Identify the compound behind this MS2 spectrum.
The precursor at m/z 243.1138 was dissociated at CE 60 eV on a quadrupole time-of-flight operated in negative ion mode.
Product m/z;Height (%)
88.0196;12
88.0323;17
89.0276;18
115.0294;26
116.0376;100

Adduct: [M-H]-
Neutral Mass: 244.1212
Precursor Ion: C14H15N2O2-
Fragments: 116.0376 C7H4N2-, 115.0294 C7H3N2-
Formula: C14H16N2O2
Rdbe: 8
Groups: ester; benzene ring; pyrazole
Smiles: O=C(OCC1CCCC1)c1cccc2[nH]ncc12
